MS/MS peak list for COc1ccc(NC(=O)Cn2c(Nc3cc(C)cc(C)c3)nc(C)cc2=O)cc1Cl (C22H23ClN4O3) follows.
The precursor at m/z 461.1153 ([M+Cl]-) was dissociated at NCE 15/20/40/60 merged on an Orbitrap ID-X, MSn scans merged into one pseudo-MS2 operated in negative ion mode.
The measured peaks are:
145.077/100, 158.036/14, 228.114/74 (C13H14N3O-), 236.070/4, 242.039/31, 269.049/52, 291.032/10, 325.076/41, 347.058/26, 425.137/18 (C22H22ClN4O3-)
